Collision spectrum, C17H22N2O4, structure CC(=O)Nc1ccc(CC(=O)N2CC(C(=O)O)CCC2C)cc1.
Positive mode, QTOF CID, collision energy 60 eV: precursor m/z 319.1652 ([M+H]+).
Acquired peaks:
# abundant, over 30%
106.066 [C7H8N+]
# less abundant, 5 to 30%
79.055 [C6H7+] 98.097 [C6H12N+]
# low abundance, up to 5%
77.039 [C6H5+] 81.070 [C6H9+] 126.092 [C7H12NO+]
Collision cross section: 180.0
